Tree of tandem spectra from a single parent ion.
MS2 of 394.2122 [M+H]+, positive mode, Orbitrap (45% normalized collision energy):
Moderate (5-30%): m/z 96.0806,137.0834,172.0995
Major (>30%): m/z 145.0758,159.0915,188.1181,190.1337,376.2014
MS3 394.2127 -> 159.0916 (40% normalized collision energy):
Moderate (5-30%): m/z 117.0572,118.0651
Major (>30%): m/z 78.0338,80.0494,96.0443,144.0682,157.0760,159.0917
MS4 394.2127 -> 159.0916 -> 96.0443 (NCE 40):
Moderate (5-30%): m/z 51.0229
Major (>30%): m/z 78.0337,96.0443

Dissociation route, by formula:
C23H28N3O3+ -(C13H17NO3)-> C10H11N2+
1. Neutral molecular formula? C23H27N3O3
2. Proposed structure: CC1(C)Cc2cccc(OCC(=O)N3CCC4CN(c5ccccn5)CC43)c2O1
